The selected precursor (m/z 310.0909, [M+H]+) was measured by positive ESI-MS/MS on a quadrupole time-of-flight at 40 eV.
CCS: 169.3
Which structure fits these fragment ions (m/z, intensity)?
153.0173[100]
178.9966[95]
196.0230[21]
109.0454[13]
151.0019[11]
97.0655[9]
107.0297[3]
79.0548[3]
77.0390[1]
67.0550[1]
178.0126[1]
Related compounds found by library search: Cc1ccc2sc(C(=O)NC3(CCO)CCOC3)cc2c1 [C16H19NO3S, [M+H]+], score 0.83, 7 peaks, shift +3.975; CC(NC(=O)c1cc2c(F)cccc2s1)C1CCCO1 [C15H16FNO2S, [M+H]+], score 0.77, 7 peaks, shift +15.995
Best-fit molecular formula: C15H16FNO3S
Exercise: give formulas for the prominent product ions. 196.0230 C9H7FNOS+; 178.9966 C9H4FOS+; 153.0173 C8H6FS+
Notes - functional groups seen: amide; alcohol; benzene ring; thiophene; aryl fluoride
Suggested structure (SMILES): OCC1(NC(=O)c2cc3cc(F)ccc3s2)CCOCC1
What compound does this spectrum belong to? 5-fluoro-N-[4-(hydroxymethyl)oxan-4-yl]-1-benzothiophene-2-carboxamide
